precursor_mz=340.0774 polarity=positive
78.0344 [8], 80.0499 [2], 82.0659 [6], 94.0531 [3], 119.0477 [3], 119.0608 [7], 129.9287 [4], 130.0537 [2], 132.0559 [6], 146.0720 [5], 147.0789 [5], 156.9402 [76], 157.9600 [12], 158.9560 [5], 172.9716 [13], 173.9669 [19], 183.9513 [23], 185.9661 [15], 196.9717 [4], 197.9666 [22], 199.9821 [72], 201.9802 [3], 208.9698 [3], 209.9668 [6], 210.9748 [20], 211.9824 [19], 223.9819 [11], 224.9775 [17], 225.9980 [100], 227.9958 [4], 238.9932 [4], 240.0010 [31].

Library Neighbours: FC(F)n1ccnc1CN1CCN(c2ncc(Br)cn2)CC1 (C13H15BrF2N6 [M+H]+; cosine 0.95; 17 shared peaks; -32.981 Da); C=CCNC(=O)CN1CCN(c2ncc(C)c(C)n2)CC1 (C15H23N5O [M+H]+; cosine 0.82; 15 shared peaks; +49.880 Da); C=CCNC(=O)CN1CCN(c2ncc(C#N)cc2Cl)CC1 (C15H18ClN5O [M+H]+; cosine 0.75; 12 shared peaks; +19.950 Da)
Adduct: [M+H]+
Formula: C13H18BrN5O
Smiles: C1CN(CC(=O)NC2CC2)CCN1c1ncc(Br)cn1
Instrument: Bruker timsTOF Pro 2
Collision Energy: 60 eV
Ccs: 175.0
